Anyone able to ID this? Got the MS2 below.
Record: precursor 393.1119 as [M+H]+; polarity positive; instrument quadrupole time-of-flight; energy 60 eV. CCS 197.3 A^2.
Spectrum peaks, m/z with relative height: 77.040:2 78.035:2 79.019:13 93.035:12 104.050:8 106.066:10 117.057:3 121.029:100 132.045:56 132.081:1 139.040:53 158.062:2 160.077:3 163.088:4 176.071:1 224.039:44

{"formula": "C18H20N2O6S", "smiles": "Cc1oc(CN(C)C(=O)c2ccc(N3CCCS3(=O)=O)cc2)cc1C(=O)O"}
